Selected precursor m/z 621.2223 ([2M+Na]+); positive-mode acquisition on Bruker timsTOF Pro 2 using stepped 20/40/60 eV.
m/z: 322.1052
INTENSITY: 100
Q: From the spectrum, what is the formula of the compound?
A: C17H17NO4
